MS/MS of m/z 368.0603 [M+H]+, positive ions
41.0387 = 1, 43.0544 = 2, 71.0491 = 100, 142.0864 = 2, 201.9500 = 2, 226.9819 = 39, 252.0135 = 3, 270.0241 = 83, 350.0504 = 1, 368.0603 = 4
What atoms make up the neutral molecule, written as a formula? C15H18BrN3O3. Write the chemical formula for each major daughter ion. 270.0241 C10H13BrN3O+, 226.9819 C8H8BrN2O+, 71.0491 C4H7O+. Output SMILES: O=C(c1ccc(Br)cn1)N1CCN(C(=O)C2CCCO2)CC1. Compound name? 1-(5-bromopyridine-2-carbonyl)-4-(oxolane-2-carbonyl)piperazine. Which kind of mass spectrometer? Orbitrap ID-X. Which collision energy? 30% (normalized).
